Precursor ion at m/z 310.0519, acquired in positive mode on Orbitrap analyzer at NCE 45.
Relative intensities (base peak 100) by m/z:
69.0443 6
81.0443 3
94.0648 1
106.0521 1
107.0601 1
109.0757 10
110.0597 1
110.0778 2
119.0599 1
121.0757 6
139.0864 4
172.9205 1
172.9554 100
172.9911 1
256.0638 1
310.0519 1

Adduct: [M+H]+
Neutral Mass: 309.0436
Precursor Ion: C14H14Cl2N3O+
Fragments: 172.9554 C7H3Cl2O+; 121.0757 C7H9N2+; 109.0757 C6H9N2+; 69.0443 C3H5N2+
Formula: C14H13Cl2N3O
Rdbe: 9
Smiles: O=C(c1ccc(Cl)cc1Cl)N1CC(Cn2ccnc2)C1
